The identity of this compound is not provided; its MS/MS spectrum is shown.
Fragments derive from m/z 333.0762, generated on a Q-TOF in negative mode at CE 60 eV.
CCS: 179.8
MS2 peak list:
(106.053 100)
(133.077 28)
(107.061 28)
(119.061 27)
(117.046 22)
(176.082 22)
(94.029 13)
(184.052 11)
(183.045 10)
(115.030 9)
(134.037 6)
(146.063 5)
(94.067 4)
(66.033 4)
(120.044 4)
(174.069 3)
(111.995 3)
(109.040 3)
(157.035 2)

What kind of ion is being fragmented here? [M-H]-
Q: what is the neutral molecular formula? C15H15ClN4O3
Proper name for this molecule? 5-[1-(3-chloropyridine-4-carbonyl)piperidin-2-yl]-1H-pyrazole-4-carboxylic acid
Predicted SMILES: C1CCCC(c2[nH]ncc2C(=O)O)N1C(=O)c1ccncc1Cl
